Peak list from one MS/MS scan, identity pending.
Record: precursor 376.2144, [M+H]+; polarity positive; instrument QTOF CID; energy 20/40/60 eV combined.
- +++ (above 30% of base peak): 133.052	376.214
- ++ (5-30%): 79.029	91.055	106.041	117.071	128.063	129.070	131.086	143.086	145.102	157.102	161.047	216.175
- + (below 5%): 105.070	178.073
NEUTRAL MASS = 375.2059
DIAGNOSTIC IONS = 91.055 = benzyl/tropylium
FORMULA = C22H25N5O
RDBE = 13
SMILES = O=C(Cc1nc2ncccn2n1)N1CCCC2(CCCCc3ccccc32)C1
